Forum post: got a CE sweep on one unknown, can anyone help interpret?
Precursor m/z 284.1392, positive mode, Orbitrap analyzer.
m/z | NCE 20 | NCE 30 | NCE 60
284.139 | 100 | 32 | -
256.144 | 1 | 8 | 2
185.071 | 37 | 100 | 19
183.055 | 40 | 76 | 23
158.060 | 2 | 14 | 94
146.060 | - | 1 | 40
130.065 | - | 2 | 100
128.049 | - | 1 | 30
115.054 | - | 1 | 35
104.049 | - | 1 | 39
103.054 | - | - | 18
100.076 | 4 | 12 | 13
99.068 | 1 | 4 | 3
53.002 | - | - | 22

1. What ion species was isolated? [M+H]+
2. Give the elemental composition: C16H17N3O2
3. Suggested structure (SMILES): CC1CN(C(=O)c2cncnc2-c2ccccc2)CCO1
